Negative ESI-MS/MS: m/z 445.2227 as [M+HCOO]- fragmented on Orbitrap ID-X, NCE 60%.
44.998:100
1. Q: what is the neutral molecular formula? C24H32O5
2. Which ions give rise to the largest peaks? 44.998 CHO2-
3. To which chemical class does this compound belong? Pregnane steroids
4. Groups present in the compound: ester, ketone, alcohol, steroid-type tetracycle
5. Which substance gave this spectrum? deprodone propionate
6. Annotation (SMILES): CCC(=O)OC1(C(C)=O)CCC2C3CCC4=CC(=O)C=CC4(C)C3C(O)CC21C
